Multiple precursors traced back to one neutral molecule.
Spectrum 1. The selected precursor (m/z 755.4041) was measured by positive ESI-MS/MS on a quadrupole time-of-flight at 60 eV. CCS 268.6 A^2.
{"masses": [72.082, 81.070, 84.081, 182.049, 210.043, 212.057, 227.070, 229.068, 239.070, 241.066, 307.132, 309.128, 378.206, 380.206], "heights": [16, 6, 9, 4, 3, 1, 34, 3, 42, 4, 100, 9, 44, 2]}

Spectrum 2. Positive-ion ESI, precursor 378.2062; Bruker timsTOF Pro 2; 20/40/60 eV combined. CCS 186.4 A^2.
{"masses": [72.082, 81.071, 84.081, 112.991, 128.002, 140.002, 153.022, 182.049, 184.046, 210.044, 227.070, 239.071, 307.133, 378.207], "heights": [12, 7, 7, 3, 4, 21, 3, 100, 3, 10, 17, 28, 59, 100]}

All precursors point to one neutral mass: 377.1984 from 755.4041 as [2M+H]+; 377.1989 from 378.2062 as [M+H]+.
Q: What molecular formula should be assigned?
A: C19H28ClN5O
Q: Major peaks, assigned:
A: from the [2M+H]+ precursor, 378.206 C19H29ClN5O+, 307.132 C15H20ClN4O+, 239.070 C10H12ClN4O+, 227.070 C9H12ClN4O+, 72.082 C4H10N+
Q: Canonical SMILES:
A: CC1(N2CCCC2)CCN(C(=O)c2nc(N3CCCC3)ncc2Cl)CC1
Q: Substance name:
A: 5-chloro-4-[4-methyl-4-(pyrrolidin-1-yl)piperidine-1-carbonyl]-2-(pyrrolidin-1-yl)pyrimidine
